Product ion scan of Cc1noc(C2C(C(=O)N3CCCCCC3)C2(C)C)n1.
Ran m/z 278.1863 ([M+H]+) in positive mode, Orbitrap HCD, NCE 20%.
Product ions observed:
83.024 3 C3H3N2O+
100.112 28 C6H14N+
126.091 4 C7H12NO+
151.087 3 C8H11N2O+
179.081 56 C9H11N2O2+
278.186 100 C15H24N3O2+
